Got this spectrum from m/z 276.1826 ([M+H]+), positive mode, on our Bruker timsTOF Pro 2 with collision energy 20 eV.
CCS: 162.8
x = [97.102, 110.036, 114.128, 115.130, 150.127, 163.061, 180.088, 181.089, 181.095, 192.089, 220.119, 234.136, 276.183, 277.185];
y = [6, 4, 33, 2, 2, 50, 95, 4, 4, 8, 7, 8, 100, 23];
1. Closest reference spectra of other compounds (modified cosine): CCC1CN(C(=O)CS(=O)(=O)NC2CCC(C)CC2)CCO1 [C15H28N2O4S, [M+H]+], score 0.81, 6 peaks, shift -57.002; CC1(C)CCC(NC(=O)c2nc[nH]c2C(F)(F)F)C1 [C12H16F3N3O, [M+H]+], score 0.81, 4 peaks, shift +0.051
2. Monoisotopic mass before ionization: 275.1746
3. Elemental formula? C14H21N5O
4. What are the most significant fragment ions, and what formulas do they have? 234.136 C11H16N5O+; 192.089 C8H10N5O+; 180.088 C7H10N5O+; 163.061 C7H7N4O+; 114.128 C7H16N+
5. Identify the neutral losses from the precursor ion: C3H6 (propene) to 234.136
6. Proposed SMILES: CC(C)C(NC(=O)Nc1ccn(CCC#N)n1)C1CC1
